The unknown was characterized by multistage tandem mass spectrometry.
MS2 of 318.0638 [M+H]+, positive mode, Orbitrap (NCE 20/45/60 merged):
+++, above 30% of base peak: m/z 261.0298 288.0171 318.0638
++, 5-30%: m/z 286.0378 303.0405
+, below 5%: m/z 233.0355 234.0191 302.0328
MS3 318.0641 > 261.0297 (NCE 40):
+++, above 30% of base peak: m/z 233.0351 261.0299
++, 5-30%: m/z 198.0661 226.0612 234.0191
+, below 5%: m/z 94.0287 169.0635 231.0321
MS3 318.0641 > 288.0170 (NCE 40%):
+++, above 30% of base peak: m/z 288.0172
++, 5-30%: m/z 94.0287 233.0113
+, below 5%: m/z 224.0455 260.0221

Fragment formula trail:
C15H13ClN3O3+ -(C2H6)-> C13H7ClN3O3+
1. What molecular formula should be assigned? C15H12ClN3O3
2. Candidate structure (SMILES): COc1c(Cl)cc(-c2nc3ncccc3o2)cc1NC(C)=O
